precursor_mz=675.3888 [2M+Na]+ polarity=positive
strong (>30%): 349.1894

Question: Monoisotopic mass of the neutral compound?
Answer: 326.1994
Question: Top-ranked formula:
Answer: C20H26N2O2
Question: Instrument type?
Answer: Bruker timsTOF Pro 2
Question: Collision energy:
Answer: 20 eV
Question: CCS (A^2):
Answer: 259.0
